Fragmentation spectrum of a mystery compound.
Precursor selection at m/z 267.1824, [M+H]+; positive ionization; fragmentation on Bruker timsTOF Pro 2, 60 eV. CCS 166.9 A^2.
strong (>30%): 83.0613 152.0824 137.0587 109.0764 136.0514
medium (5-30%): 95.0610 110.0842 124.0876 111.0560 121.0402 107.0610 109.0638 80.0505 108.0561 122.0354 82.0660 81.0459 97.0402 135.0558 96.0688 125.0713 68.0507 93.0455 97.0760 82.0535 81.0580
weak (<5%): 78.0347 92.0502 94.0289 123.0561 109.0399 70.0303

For [M+H]+ the neutral molecule weighs 267.1824 - 1.0073 = 266.1751.
Entry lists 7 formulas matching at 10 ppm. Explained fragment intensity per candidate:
C10H23FN4O3 -1.1 ppm, 4%
C13H22N4O2 +3.2 ppm, 73%
C8H23ClN8 +6.4 ppm, 28%
In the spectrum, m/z 111.0560 is attributed to C5H7N2O+ from C13H22N4O2, which C8H23ClN8 cannot reproduce.
Given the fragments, C13H22N4O2 is the most plausible formula (+3.2 ppm; RDBE 5).
Explained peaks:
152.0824 C7H10N3O+, loss of C6H13NO
136.0514 C6H6N3O+, loss of C7H17NO
124.0876 C6H10N3+, loss of C7H13NO2
121.0402 C6H5N2O+, loss of C7H18N2O
111.0560 C5H7N2O+, loss of C8H16N2O
110.0842 C6H10N2+, loss of C7H13N2O2
109.0764 C6H9N2+, loss of C7H14N2O2
95.0610 C5H7N2+, loss of C8H16N2O2
83.0613 C4H7N2+, loss of C9H16N2O2
The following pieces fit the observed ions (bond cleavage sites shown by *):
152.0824 *C(=O)Nc1c(C)nn(C)c1C
124.0876 *Nc1c(C)nn(C)c1C
110.0842 *c1c(C)nn(C)c1C
109.0764 *c1c(C)nn(C)c1C
Which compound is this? 2-methyl-N-(1,3,5-trimethyl-1H-pyrazol-4-yl)-1,4-oxazepane-4-carboxamide, C13H22N4O2, SMILES Cc1nn(C)c(C)c1NC(=O)N1CCCOC(C)C1.
